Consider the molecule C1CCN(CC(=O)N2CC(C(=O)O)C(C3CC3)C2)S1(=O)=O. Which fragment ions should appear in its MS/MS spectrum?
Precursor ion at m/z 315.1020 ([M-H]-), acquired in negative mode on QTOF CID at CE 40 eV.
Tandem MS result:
Mass  I
154.087  1.00
120.012  0.16
90.986  0.15
63.963  0.12
96.046  0.06
91.982  0.05
207.151  0.03
271.114  0.03
64.971  0.03
98.008  0.03
167.118  0.02
